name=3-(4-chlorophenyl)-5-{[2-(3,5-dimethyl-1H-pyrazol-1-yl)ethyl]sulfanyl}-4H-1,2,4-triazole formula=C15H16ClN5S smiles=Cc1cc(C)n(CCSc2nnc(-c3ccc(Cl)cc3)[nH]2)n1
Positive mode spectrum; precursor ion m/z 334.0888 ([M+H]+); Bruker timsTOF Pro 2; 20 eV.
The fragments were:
**High (>30%)** 238.021,334.090
**Mid (5-30%)** 123.092,155.064
